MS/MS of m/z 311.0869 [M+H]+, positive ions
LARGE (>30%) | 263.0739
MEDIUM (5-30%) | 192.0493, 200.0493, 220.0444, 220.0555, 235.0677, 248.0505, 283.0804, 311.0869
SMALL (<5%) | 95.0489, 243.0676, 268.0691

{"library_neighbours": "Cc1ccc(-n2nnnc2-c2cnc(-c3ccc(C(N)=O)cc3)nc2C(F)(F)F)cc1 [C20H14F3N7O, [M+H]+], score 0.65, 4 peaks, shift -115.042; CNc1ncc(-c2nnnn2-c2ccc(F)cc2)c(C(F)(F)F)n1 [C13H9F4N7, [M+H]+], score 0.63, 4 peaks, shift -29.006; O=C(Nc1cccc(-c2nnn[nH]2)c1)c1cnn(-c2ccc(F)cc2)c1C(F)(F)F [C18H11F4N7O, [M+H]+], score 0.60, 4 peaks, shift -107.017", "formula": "C12H9F3N6O", "precursor_ion": "C12H10F3N6O+", "groups": "methoxy, benzene ring, pyrazole, trifluoromethyl", "smiles": "COc1ccc(-n2nnnc2-c2cn[nH]c2C(F)(F)F)cc1", "instrument": "Orbitrap ID-X, MSn scans merged into one pseudo-MS2", "collision_energy": "NCE 15/20/40/60 merged"}
